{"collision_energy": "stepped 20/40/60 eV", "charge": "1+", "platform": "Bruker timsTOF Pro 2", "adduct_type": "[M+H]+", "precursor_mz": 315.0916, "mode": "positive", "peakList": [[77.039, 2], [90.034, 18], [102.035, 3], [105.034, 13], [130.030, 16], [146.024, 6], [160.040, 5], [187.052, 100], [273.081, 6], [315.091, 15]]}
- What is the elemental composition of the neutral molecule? C15H14N4O2S
- Structure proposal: CCc1cnc(NC(=O)c2ccccc2-c2nnc(C)o2)s1
